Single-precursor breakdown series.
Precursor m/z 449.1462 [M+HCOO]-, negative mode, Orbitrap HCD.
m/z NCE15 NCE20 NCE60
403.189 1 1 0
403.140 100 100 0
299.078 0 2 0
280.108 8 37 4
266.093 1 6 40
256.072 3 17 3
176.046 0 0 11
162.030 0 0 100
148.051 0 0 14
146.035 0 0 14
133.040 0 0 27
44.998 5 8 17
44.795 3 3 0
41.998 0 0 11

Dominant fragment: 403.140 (C22H19N4O4-) at low energy, 162.030 (C7H4N3O2-) at high energy.
{"fragments": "403.140 C22H19N4O4-; 280.108 C16H14N3O2-; 266.093 C15H12N3O2-; 176.046 C8H6N3O2-; 162.030 C7H4N3O2-; 148.051 C7H6N3O-; 146.035 C7H4N3O-; 41.998 CNO-", "formula": "C22H20N4O4", "smiles": "O=C(Cn1c(=O)n(CCc2ccccc2)c(=O)c2ncccc21)NCc1ccco1"}
